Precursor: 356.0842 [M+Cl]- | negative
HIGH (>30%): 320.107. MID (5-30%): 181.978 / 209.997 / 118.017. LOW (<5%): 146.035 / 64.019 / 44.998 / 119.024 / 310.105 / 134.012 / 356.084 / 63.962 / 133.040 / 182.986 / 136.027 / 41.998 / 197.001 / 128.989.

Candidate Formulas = C15H19N3O3S (+0.3 ppm), C13H21F2N3S2 (+0.9 ppm), C18H15F4N (+2.3 ppm), C10H14F3N7O2 (-4.1 ppm), C9H22Cl2FN5O2 (+4.2 ppm); 27 CHNOPSFCl formulas within 5 ppm
Formula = C15H19N3O3S
Neutral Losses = ClH (hydrogen chloride) to 320.107
Rdbe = 8
Smiles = Cc1noc2ncc(S(=O)(=O)NCCC3=CCCCC3)cc12
Instrument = Orbitrap ID-X
Collision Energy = NCE 15/20/60 merged
